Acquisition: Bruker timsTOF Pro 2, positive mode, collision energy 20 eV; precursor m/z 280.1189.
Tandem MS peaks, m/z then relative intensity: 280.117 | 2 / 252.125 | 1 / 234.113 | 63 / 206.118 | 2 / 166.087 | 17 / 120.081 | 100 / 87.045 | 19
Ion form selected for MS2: [M+H]+. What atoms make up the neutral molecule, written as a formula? C14H17NO5. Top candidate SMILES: O=C(O)C(Cc1ccccc1)NC(=O)C1COCCO1. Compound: (2S)-2-[(1,4-dioxan-2-yl)formamido]-3-phenylpropanoic acid.
